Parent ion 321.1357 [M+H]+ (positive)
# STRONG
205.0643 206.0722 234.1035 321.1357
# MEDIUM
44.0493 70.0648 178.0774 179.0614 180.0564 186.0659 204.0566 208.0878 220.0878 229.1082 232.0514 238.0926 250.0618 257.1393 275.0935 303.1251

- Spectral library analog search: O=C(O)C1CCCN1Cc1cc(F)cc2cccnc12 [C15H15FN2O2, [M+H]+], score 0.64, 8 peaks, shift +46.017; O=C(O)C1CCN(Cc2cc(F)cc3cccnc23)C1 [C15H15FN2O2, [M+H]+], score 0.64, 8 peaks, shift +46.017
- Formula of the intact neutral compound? C15H17FN4O3
- Precursor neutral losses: H2O (water) to 303.1251
- Substructure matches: carboxylic acid, secondary amine, pyridine, piperazine, aryl fluoride
- Any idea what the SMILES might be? c1(F)cc2c(=O)c(C(=O)O)cn(CC)c2nc1N1CCNCC1
- Name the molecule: enoxacin
- Instrument: Orbitrap ID-X
- Which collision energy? 45% (normalized)
